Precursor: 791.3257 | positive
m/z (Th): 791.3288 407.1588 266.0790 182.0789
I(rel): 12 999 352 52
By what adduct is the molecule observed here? [2M+Na]+. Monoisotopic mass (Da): 384.1685. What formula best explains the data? C21H24N2O5. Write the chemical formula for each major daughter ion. 407.1588 C21H24N2NaO5+, 182.0789 C7H13NNaO3+. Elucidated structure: O=C(O)CN(C(=O)CCNC(=O)c1ccc2ccccc2c1)C1CCOCC1. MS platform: Bruker timsTOF Pro 2. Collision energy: 20/40/60 eV combined. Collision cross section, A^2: 269.6.
